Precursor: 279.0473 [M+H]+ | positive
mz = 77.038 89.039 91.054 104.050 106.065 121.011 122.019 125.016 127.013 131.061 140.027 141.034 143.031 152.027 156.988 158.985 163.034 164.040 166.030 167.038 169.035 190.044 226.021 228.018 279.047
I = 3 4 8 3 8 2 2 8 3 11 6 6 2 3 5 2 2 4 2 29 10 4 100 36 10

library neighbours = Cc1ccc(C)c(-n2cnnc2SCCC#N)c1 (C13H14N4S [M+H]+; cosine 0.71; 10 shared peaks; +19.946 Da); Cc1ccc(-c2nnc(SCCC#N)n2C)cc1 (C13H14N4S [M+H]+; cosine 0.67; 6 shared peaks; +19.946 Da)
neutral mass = 278.0393
formula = C12H11ClN4S
precursor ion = C12H12ClN4S+
fragments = 226.021 C9H9ClN3S+, 190.044 C9H8N3S+, 125.016 C7H6Cl+, 91.054 C7H7+, 89.039 C7H5+, 77.038 C6H5+
smiles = Cc1ccc(-n2cnnc2SCCC#N)cc1Cl
instrument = Bruker timsTOF Pro 2
collision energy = stepped 20/40/60 eV
ccs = 159.6
